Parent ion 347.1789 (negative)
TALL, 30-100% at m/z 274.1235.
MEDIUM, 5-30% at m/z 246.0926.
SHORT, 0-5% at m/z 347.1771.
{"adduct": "[M-H]-", "candidate_formulas": "C17H30FO4P (-1.1 ppm), C11H27ClF2N6O2 (+2.8 ppm), C19H25FN2O3 (+3.6 ppm), C19H25F5 (-4.2 ppm), C17H33O3PS (-7.5 ppm); 41 CHNOPSFCl formulas within 10 ppm", "formula": "C19H25FN2O3", "smiles": "CNC(=O)CC1(O)CCCN(C(=O)C2(c3cccc(F)c3)CCC2)C1", "name": "2-{1-[1-(3-fluorophenyl)cyclobutanecarbonyl]-3-hydroxypiperidin-3-yl}-N-methylacetamide", "instrument": "Bruker timsTOF Pro 2", "collision_energy": "20 eV", "ccs": "179.7"}
